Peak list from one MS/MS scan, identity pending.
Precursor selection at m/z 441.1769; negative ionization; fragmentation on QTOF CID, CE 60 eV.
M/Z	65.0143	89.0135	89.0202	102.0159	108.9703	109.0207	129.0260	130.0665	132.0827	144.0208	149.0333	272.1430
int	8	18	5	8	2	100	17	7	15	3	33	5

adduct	[M+HCOO]-
fragments	149.0333 C5H4F3N2-; 109.0207 C5H2FN2-; 89.0135 C5HN2-
formula	C19H23F3N4O2
rdbe	9
groups	amide, tertiary amine, benzene ring, morpholine, pyrazole, trifluoromethyl
smiles	Cc1cccc(C(CNC(=O)c2cnn(CC(F)(F)F)c2)N2CCOCC2)c1
name	N-[2-(3-methylphenyl)-2-(morpholin-4-yl)ethyl]-1-(2,2,2-trifluoroethyl)-1H-pyrazole-4-carboxamide
